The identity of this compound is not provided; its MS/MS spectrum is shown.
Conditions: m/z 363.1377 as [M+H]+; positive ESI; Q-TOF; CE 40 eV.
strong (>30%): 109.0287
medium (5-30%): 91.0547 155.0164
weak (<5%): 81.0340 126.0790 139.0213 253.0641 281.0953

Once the [M+H]+ adduct is accounted for, M = 363.1377 - 1.0073 = 362.1304 Da.
Elemental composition C18H22N2O4S (+1.1 ppm, RDBE 9), picked from 101 formulas within 10 ppm.
Observed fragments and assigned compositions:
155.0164 C7H7O2S+, loss of C11H16N2O2
126.0790 C6H10N2O+, loss of C12H13O3S
109.0287 C6H5O2+, loss of C12H18N2O2S
91.0547 C7H7+, loss of C11H16N2O4S
Assign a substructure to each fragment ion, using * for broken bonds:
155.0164 *S(=O)(=O)c1ccc(C)cc1
126.0790 *C(=O)N1CCCN(*)CC1
109.0287 *C(=O)c1occc1C
91.0547 *c1ccc(C)cc1
Everything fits 1-(4-methylbenzenesulfonyl)-4-(3-methylfuran-2-carbonyl)-1,4-diazepane, C18H22N2O4S, SMILES Cc1ccc(S(=O)(=O)N2CCCN(C(=O)c3occc3C)CC2)cc1.
